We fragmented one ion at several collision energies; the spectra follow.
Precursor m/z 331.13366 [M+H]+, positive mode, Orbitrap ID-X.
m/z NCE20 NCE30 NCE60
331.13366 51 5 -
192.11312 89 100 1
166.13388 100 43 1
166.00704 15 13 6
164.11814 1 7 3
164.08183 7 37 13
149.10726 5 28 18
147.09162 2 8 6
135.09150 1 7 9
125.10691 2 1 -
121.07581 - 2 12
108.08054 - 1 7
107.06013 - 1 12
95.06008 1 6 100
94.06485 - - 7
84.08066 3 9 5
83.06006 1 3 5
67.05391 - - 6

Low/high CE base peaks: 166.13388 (C9H16N3+) / 95.06008 (C5H7N2+).
FORMULA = C15H18N6OS
SMILES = Cc1nsc(NC(=O)N2CCC(c3cnn(C)c3)CC2)c1C#N
